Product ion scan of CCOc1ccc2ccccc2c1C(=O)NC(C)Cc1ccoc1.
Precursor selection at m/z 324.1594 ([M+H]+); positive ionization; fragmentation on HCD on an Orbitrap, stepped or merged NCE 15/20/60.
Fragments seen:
Intense (30-100%): 171.0439 [C11H7O2+]	199.0753 [C13H11O2+]
Moderate (5-30%): 81.0697 [C6H9+]	109.0646 [C7H9O+]	115.0540 [C9H7+]	143.0490 [C10H7O+]	181.0647 [C13H9O+]	324.1579 [C20H22NO3+]
Faint (0-5%): 79.0540 [C6H7+]	216.1021 [C13H14NO2+]
